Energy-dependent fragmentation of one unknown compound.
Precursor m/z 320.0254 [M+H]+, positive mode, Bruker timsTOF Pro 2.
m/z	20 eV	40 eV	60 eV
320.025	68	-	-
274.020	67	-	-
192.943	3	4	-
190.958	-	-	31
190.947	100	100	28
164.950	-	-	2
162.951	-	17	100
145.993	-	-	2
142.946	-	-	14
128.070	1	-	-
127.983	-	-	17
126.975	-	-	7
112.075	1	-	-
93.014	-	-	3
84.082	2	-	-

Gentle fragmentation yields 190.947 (C7H2Cl2FO+) as the main ion, while stronger fragmentation makes 162.951 (C6H2Cl2F+) the main ion.
Fragments: 274.020 C12H11Cl2FNO+, 190.947 C7H2Cl2FO+, 162.951 C6H2Cl2F+, 127.983 C6H2ClF+
Formula: C13H12Cl2FNO3
Smiles: CC1(C(=O)O)CCN(C(=O)c2cc(F)c(Cl)cc2Cl)C1
Name: 1-(2,4-dichloro-5-fluorobenzoyl)-3-methylpyrrolidine-3-carboxylic acid
